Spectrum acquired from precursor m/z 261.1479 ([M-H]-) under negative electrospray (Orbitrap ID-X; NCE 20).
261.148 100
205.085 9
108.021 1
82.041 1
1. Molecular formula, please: C12H18N6O
2. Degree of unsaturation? 7
3. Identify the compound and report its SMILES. Cc1cc(NC(=O)Cn2cncn2)n(C(C)(C)C)n1
4. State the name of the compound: N-(1-tert-butyl-3-methyl-1H-pyrazol-5-yl)-2-(1H-1,2,4-triazol-1-yl)acetamide
